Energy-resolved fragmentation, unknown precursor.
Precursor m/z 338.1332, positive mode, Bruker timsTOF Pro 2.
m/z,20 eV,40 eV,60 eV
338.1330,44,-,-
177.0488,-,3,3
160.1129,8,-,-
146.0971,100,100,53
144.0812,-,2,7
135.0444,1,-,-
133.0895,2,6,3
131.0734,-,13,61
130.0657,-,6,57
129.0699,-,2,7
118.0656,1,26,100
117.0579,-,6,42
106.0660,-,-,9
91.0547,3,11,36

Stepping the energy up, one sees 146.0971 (C10H12N+) lose its lead to 118.0656 (C8H8N+).
1. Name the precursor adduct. [M+H]+
2. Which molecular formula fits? C19H19N3OS
3. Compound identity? N-{3-cyano-4H,5H,6H-cyclopenta[b]thiophen-2-yl}-2-(2-methyl-2,3-dihydro-1H-indol-1-yl)acetamide
4. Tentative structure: CC1Cc2ccccc2N1CC(=O)Nc1sc2c(c1C#N)CCC2
